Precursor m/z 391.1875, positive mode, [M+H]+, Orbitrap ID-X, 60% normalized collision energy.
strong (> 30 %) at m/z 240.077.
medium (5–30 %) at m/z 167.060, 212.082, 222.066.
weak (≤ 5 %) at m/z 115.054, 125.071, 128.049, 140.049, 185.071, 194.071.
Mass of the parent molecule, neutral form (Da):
390.1804
The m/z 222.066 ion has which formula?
C13H8N3O+
Determine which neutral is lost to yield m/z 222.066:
C8H15N3O
Give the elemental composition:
C21H22N6O2
RDBE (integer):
14
Predicted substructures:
amide; urea; benzene ring; piperidine; pyrazole; pyrimidine
Propose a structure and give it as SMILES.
O=C(c1cnn2c(-c3ccccc3)ccnc12)N1CCC(N2CCNC2=O)CC1
